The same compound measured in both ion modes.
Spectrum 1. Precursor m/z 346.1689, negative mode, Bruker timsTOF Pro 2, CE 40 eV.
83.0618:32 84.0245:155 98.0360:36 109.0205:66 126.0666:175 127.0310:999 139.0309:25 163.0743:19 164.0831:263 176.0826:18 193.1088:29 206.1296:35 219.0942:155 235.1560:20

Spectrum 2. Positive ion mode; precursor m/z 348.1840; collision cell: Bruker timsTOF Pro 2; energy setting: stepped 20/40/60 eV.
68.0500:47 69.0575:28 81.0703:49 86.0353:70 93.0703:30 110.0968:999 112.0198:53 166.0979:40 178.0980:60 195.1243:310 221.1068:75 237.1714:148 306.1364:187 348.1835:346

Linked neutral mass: 347.1762 from 346.1689 as [M-H]-, 347.1767 from 348.1840 as [M+H]+
Question: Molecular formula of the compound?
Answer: C17H22FN5O2
Question: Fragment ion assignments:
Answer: from the [M-H]- precursor, 219.0942 C12H12FN2O-; 164.0831 C8H10N3O-; 127.0310 C5H4FN2O-; 126.0666 C5H8N3O-; 84.0245 C4H3FN-
Question: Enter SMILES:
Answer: C1CC1C1CCN(C(=O)c2cc(F)c[nH]2)C1c1n[nH]c(=O)n1C(C)C
